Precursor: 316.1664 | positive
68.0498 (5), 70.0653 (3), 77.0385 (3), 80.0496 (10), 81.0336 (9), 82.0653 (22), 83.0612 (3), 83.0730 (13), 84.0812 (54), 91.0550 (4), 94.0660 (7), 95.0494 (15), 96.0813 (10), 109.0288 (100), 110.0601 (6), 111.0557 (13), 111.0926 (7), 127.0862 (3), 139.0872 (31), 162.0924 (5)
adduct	[M+H]+
formula	C17H21N3O3
name	1-({5-[3-(methylamino)piperidine-1-carbonyl]furan-2-yl}methyl)-1,2-dihydropyridin-2-one
smiles	CNC1CCCN(C(=O)c2ccc(Cn3ccccc3=O)o2)C1
instrument	Bruker timsTOF Pro 2
collision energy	60 eV
ccs	169.9
